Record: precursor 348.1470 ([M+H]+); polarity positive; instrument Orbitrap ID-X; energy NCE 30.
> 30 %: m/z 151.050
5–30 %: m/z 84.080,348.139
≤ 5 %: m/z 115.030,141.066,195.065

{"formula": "C16H18FN5O3", "precursor_ion": "C16H19FN5O3+", "diagnostic_ions": "84.080 = tetrahydropyridinium (piperidine type)", "smiles": "Cc1cc(=O)n(CC(=O)N2CCC(Oc3ncc(F)cn3)CC2)cn1"}
